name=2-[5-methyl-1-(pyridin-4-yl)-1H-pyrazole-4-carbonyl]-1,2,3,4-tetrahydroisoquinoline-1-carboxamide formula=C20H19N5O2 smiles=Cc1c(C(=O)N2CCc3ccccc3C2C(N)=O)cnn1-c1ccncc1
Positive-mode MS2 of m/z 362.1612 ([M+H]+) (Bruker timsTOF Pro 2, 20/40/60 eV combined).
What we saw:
mz,intensity
362.163,100
188.082,4
186.067,18
159.078,57
158.071,6
145.040,8
132.081,33
131.063,6
130.066,7
121.040,2
119.057,5
118.053,7
79.042,6
